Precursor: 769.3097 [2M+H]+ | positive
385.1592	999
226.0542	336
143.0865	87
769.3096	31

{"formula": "C21H24N2O3S", "fragments": "226.0542 C10H12NO3S+; 143.0865 C11H11+", "groups": "amide; sulfonamide; benzene ring; piperidine", "smiles": "c1(S(=O)(=O)NCC)ccc(C)c(C(=O)N2CC3CCC2c2ccccc23)c1", "instrument": "Bruker timsTOF Pro 2", "collision_energy": "stepped 20/40/60 eV", "ccs": "264.6"}
